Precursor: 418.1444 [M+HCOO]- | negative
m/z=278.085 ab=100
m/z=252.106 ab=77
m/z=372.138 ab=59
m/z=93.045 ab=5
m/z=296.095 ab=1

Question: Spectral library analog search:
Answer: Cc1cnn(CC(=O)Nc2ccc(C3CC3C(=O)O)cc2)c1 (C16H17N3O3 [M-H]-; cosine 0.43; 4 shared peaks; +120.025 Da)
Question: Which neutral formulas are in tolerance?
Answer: C19H23N3O3S (+0.5 ppm), C18H25ClFNO4 (+1.6 ppm), C13H26Cl2FN5O2 (+3.9 ppm), C24H20FNO2 (-4.3 ppm); 43 CHNOPSFCl formulas within 5 ppm
Question: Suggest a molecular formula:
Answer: C19H23N3O3S
Question: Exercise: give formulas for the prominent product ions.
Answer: 372.138 C19H22N3O3S-; 278.085 C14H16NO3S-; 252.106 C13H18NO2S-
Question: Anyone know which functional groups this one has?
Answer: sulfone, urea, benzene ring, pyridine
Question: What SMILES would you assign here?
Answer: O=C(Nc1cccnc1)Nc1cccc(CS(=O)(=O)C2CCCCC2)c1
Question: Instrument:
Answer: Orbitrap ID-X
Question: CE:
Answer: 20% (normalized)
